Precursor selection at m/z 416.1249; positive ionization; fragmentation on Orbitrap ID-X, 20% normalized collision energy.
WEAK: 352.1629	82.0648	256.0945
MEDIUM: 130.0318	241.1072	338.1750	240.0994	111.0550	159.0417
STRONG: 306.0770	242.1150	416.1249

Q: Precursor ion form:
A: [M+H]+
Q: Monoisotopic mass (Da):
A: 415.1177
Q: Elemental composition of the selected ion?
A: C18H21F3N3O3S+
Q: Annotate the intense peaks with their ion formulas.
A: 306.0770 C13H15F3NO2S+, 130.0318 C5H8NOS+, 111.0550 C5H7N2O+
Q: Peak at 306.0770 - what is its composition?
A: C13H15F3NO2S+
Q: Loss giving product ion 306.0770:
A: C5H6N2O
Q: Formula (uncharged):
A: C18H20F3N3O3S
Q: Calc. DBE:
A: 9
Q: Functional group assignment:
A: sulfonamide; benzene ring; pyrrolidine; trifluoromethyl
Q: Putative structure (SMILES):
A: Cc1ccc(OCC2CCN(S(=O)(=O)Cc3cccc(C(F)(F)F)c3)C2)nn1
